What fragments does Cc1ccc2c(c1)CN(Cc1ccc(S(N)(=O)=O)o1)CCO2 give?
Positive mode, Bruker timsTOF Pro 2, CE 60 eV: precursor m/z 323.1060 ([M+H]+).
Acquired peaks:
strong (>30%): 96.0453 [C5H6NO+]
medium (5-30%): 77.0391 [C6H5+] 79.0186 [C5H3O+] 91.0551 [C7H7+] 94.0660 [C6H8N+] 97.0291 119.0860 [C9H11+] 121.0656 [C8H9O+]
weak (<5%): 105.0707 [C8H9+] 115.0544 [C9H7+] 122.0607 [C7H8NO+] 162.0923 [C10H12NO+]
